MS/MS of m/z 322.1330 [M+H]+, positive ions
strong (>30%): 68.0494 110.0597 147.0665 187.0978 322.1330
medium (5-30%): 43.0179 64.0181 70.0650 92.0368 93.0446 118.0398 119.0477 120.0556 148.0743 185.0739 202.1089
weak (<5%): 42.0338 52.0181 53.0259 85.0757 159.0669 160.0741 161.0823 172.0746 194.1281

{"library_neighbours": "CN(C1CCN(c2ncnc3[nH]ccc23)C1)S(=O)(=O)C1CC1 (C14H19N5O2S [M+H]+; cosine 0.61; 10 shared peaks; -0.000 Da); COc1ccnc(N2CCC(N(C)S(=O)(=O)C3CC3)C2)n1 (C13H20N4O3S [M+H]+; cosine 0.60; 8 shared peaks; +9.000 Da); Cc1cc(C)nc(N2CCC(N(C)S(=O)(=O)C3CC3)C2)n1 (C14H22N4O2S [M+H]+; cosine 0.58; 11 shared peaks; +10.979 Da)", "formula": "C14H19N5O2S", "smiles": "Cc1nnsc1C(=O)N1CCN(Cc2c(C)noc2C)CC1", "instrument": "Orbitrap ID-X, MSn scans merged into one pseudo-MS2", "collision_energy": "merged NCE 20/30/40/45/60"}
